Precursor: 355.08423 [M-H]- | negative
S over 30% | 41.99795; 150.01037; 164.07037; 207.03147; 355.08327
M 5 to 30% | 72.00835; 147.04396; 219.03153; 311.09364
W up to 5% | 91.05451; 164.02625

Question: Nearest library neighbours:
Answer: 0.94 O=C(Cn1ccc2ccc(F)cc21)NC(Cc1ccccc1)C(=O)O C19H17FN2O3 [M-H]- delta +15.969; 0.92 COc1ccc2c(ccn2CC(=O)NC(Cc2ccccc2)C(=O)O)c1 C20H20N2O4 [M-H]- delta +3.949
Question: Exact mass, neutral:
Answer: 356.0928
Question: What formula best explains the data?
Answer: C19H17ClN2O3
Question: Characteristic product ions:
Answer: 41.99795 = cyanate
Question: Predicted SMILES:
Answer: C(=O)(Cn1ccc2ccc(Cl)cc21)NC(Cc1ccccc1)C(=O)O
Question: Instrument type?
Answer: Orbitrap ID-X
Question: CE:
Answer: NCE 20/30/60 merged
